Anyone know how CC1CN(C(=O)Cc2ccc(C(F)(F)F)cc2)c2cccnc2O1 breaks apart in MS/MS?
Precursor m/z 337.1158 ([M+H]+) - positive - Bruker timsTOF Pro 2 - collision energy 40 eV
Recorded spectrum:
tall [> 30 %]: m/z 151.087	110.048 [C5H6N2O+]	159.042 [C8H6F3+]
medium [5–30 %]: m/z 123.092 [C7H11N2+]
short [≤ 5 %]: m/z 109.041	133.076 [C8H9N2+]	81.045 [C4H5N2+]
CCS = 173.1
